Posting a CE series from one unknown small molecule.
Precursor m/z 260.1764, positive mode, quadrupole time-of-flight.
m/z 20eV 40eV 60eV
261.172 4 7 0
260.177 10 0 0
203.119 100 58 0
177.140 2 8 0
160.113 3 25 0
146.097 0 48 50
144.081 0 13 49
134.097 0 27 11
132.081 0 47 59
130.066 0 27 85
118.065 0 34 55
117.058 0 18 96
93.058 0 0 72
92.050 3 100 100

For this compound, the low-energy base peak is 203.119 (C12H15N2O+) and the high-energy base peak is 92.050 (C6H6N+).
Adduct	[M+H]+
Fragments	203.119 C12H15N2O+; 160.113 C11H14N+; 146.097 C10H12N+; 144.081 C10H10N+; 134.097 C9H12N+; 132.081 C9H10N+; 130.066 C9H8N+; 118.065 C8H8N+
Formula	C15H21N3O
Smiles	C=CCNC(=O)N1CCC(Cc2cccnc2)CC1
